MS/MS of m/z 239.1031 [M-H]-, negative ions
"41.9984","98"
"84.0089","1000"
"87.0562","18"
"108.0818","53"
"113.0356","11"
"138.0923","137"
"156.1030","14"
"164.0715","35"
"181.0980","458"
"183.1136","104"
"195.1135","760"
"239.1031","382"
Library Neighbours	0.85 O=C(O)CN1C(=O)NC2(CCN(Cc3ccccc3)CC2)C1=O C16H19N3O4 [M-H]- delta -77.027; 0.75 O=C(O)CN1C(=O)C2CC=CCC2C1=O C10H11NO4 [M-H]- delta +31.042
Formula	C11H16N2O4
Diagnostic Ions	41.9984 = cyanate
Groups	carboxylic acid; imide; urea
Smiles	C1CCCCC12C(=O)N(CC(=O)O)C(=O)N2C
Instrument	Orbitrap ID-X
Collision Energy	NCE 30%
